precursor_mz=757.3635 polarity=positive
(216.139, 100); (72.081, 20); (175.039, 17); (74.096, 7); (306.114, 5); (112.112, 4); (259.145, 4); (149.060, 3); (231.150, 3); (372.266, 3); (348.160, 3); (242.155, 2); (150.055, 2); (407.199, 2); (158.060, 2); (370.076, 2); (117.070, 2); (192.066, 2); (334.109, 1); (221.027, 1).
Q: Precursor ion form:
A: [M+H]+
Q: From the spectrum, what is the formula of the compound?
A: C42H52N4O7S
Q: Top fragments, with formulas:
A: 216.139 C14H18NO+; 175.039 C10H7O3+; 112.112 C7H14N+; 74.096 C4H12N+; 72.081 C4H10N+
Q: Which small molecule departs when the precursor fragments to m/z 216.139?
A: C28H35N3O6S
Q: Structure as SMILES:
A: COc1ccc2cc(S(=O)(=O)NC(CC(=O)NC(Cc3ccc(CN4C(C)CCCC4C)cc3)C(=O)N(C)C(C)C)c3ccc4c(c3)OCO4)ccc2c1
Q: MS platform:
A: Orbitrap ID-X
Q: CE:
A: NCE 30%
